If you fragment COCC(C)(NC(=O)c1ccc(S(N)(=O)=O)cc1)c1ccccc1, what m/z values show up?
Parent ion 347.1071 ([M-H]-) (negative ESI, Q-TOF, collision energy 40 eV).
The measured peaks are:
[
92.0506  45
117.0460  12
119.0376  7
134.0485  61
155.0052  100
182.9982  3
206.0835  3
283.1460  12
347.1075  6
]
Ion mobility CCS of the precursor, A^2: 195.7
